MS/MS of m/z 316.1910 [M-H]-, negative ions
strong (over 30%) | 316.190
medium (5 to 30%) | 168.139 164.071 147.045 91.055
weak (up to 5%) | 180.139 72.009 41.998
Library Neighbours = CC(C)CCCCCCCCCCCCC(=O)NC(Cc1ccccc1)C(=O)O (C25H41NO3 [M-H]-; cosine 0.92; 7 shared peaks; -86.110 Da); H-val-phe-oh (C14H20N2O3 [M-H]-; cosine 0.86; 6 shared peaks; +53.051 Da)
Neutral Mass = 317.1991
Formula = C19H27NO3
Class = Organic acids and derivatives > Carboxylic acids and derivatives > Amino acids, peptides, and analogues
Smiles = CC(C)C1CCC(C(=O)NC(Cc2ccccc2)C(=O)O)CC1
Name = nateglinide
Instrument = Orbitrap ID-X
Collision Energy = merged NCE 20/30/45/60
